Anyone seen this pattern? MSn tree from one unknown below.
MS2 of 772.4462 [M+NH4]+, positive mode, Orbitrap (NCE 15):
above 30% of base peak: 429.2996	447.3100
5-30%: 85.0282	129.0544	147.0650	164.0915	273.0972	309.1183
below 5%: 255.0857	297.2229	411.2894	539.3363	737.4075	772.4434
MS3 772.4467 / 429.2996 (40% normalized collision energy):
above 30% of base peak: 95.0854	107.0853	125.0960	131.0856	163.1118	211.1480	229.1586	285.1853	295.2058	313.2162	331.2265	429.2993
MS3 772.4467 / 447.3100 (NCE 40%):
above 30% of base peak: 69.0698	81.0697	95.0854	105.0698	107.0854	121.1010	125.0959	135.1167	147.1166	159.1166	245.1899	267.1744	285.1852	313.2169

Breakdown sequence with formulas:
C39H66NO14+, minus C12H25NO10 gives C27H41O4+
C39H66NO14+, minus C12H23NO9 gives C27H43O5+
1. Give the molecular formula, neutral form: C39H62O14
2. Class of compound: Lipids and lipid-like molecules > Steroids and steroid derivatives
3. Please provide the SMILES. CC1CCC2(OC1)OC1CC3C4CC(=O)C5CC(OC6OC(CO)C(O)C(O)C6OC6OC(C)C(O)C(O)C6O)CCC5(C)C4CCC3(C)C1(O)C2C
4. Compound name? 25(R)-3
